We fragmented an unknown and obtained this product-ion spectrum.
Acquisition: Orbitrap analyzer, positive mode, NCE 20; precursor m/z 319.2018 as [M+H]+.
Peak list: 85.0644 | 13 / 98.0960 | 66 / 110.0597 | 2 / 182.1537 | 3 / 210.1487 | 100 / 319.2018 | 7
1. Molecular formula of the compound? C18H26N2O3
2. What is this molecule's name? 3-methyl-4-{[1-(oxane-2-carbonyl)piperidin-4-yl]methoxy}pyridine
3. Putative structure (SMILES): Cc1cnccc1OCC1CCN(C(=O)C2CCCCO2)CC1
